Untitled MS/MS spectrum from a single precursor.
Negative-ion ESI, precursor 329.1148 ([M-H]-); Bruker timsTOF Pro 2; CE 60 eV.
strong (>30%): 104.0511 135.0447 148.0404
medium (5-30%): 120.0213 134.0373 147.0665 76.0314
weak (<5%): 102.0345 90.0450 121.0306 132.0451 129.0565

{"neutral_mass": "330.1216", "precursor_ion": "C17H17N2O5-", "fragments": "148.0404 C8H6NO2-, 135.0447 C8H7O2-, 134.0373 C8H6O2-, 120.0213 C7H4O2-, 104.0511 C7H6N-", "formula": "C17H18N2O5", "rdbe": "10", "groups": "ester; amide; methoxy; benzene ring; furan", "smiles": "c1(CNC(=O)CCNC(=O)c2ccco2)ccc(C(=O)OC)cc1"}
